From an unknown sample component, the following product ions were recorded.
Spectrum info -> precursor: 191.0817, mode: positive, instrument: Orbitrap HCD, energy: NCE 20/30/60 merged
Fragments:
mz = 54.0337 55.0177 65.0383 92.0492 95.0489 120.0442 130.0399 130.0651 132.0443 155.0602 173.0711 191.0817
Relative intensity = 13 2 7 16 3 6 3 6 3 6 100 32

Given [M+H]+, one obtains M = 191.0817 - 1.0073 = 190.0744 Da.
Entry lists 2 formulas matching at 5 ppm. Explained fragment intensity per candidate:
C10H10N2O2 +1.0 ppm, 95%
C7H11FN2O3 -5.0 ppm, 16%
Top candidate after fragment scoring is C10H10N2O2 at +1.0 ppm with RDBE 7.
Fragments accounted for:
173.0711 C10H9N2O+, loss of water (H2O)
155.0602 C10H7N2+, loss of two waters (H4O2)
Matched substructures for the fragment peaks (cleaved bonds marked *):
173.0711 *C(C)c1nc(=O)c2ccccc2[nH]1
NP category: Alkaloids / Anthranilic acid alkaloids / Quinazoline alkaloids
The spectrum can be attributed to Chrysogine, C10H10N2O2, CC(O)c1nc(=O)c2ccccc2[nH]1.
